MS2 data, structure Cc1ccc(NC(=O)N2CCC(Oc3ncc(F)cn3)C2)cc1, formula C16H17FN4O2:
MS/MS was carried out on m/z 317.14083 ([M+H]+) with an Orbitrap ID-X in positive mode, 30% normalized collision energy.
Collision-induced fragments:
m/z	I(rel)	ion
70.06477	0.75	C4H8N+
96.04398	0.09	C5H6NO+
115.02983	0.07	C4H4FN2O+
203.11752	0.12	C12H15N2O+
210.06711	1.00	C9H9FN3O2+
